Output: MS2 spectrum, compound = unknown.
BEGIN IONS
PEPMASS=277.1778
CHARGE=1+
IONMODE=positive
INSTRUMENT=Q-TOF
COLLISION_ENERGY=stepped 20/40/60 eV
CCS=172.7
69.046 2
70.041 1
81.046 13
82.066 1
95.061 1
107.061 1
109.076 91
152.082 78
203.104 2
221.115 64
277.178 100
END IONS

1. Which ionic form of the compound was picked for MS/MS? [M+H]+
2. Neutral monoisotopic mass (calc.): 276.1699
3. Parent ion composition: C13H21N6O+
4. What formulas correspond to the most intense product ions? 221.115 C9H13N6O+, 152.082 C7H10N3O+, 109.076 C6H9N2+
5. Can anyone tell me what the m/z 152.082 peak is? C7H10N3O+
6. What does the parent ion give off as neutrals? C4H8 (butene) to 221.115
7. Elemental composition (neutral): C13H20N6O
8. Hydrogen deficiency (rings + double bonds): 7
9. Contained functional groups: amide, imidazole
10. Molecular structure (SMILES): CC(C)(C)n1cnc(C(=O)NCCCc2ncc[nH]2)n1
